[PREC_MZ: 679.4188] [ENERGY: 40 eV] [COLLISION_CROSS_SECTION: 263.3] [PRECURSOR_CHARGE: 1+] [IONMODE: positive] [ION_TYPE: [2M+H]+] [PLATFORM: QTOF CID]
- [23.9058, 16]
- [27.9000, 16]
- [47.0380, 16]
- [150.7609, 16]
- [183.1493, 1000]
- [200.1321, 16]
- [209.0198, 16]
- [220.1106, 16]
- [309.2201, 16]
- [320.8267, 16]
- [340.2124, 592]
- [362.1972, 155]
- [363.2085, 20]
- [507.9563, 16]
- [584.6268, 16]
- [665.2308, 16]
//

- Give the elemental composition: C19H25N5O
- Which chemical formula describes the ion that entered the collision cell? C38H51N10O2+
- What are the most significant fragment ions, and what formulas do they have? 340.2124 C19H26N5O+, 183.1493 C10H19N2O+
- Structural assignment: O=C(C1CCC(NC(c2cccnc2)c2ncc[nH]2)C1)N1CCCC1
- Name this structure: (1S,3R)-N-[(1H-imidazol-2-yl)(pyridin-3-yl)methyl]-3-(pyrrolidine-1-carbonyl)cyclopentan-1-amine
